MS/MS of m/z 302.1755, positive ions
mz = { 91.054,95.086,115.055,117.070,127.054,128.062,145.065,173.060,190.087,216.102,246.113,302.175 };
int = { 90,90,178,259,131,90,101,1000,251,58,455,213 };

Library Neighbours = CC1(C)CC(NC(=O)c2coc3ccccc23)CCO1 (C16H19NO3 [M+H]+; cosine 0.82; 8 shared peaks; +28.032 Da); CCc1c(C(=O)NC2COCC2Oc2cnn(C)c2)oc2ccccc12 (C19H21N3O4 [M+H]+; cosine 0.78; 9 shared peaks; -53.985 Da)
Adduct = [M+H]+
Neutral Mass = 301.1678
Candidate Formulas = C18H23NO3 (+1.4 ppm), C15H24FNO4 (-2.4 ppm), C8H24FN7O2S (-4.6 ppm), C11H20FN7O2 (+6.5 ppm), C15H27NO3S (-9.8 ppm); 17 CHNOPSFCl formulas within 10 ppm
Formula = C18H23NO3
Smiles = CCc1c(C(=O)NC2CCOC(C)(C)C2)oc2ccccc12
Instrument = Bruker timsTOF Pro 2
Collision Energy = stepped 20/40/60 eV
Ccs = 171.6
